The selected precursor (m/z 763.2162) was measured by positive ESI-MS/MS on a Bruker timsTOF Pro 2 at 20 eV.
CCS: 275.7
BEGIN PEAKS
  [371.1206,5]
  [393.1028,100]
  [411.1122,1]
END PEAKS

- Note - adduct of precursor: [2M+Na]+
- Write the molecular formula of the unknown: C20H16F2N2O3
- Calculated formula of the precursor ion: C40H32F4N4NaO6+
- Anyone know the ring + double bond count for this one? 13
